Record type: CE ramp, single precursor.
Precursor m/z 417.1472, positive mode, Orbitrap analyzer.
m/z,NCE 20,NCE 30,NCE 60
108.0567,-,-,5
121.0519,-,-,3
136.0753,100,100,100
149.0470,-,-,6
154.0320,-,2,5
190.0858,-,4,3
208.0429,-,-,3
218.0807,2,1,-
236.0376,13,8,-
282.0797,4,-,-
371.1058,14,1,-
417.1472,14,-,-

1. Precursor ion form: [M+H]+
2. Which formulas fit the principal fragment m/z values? 371.1058 C19H19N2O4S+; 236.0376 C11H10NO3S+; 136.0753 C8H10NO+
3. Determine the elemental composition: C21H24N2O5S
4. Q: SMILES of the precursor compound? CCOC(=O)c1cc(CC)sc1NC(=O)C1CC(=O)N(c2ccc(OC)cc2)C1
